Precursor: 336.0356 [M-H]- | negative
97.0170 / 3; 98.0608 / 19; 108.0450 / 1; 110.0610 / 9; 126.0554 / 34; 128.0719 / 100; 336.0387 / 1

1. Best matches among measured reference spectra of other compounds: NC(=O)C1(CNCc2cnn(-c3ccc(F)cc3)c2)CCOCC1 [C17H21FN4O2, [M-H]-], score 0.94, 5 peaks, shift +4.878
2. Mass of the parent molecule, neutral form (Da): 337.0426
3. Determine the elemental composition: C14H16BrN3O2
4. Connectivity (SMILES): N#Cc1cc(Br)ccc1NCC1(C(N)=O)CCOCC1
5. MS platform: Bruker timsTOF Pro 2
6. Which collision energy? 40 eV
7. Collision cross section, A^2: 168.3
